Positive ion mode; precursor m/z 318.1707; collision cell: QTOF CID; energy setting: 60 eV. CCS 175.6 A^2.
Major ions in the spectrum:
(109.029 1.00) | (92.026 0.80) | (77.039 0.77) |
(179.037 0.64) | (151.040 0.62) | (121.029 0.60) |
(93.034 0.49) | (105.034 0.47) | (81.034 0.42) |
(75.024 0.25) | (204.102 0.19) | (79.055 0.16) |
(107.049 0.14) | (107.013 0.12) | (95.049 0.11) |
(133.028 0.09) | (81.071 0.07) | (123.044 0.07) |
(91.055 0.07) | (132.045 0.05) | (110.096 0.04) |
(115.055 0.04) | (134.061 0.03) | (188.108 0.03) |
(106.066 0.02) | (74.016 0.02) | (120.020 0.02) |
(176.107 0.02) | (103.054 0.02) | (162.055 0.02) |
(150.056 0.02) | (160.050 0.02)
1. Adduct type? [M+H]+
2. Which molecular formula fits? C18H23NO4
3. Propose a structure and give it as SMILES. CC=CCC1CCCN(C(=O)c2cccc(OCC(=O)O)c2)C1
4. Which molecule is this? 2-{3-[3-(but-2-en-1-yl)piperidine-1-carbonyl]phenoxy}acetic acid
